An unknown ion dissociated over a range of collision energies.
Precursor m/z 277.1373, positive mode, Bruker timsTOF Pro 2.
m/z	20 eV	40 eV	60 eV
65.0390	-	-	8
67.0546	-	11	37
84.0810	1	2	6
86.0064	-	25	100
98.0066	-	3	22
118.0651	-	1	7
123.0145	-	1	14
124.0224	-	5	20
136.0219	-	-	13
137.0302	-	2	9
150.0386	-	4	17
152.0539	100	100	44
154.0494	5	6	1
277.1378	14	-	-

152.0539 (C8H10NS+) dominates at low energy and 86.0064 (C3H4NS+) at high energy.
Q: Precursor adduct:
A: [M+H]+
Q: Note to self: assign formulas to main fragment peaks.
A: 152.0539 C8H10NS+, 150.0386 C8H8NS+, 136.0219 C7H6NS+, 124.0224 C6H6NS+, 123.0145 C6H5NS+, 98.0066 C4H4NS+, 86.0064 C3H4NS+, 67.0546 C5H7+
Q: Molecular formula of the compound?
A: C15H20N2OS
Q: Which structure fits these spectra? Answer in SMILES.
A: O=C(CC1C=CCC1)NC1(c2nccs2)CCCC1
